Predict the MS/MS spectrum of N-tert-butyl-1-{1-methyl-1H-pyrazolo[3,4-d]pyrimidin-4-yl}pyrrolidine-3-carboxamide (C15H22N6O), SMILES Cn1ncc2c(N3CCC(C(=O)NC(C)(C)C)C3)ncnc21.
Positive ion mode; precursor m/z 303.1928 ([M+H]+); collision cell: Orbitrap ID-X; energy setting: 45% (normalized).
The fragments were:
57.0696; I=20 <C4H9+>
98.0596; I=2 <C5H8NO+>
202.1083; I=4 <C10H12N5+>
212.0928; I=12 <C11H10N5+>
229.1193; I=4 <C11H13N6+>
230.1034; I=100 <C11H12N5O+>
247.1300; I=39 <C11H15N6O+>
303.1928; I=7 <C15H23N6O+>
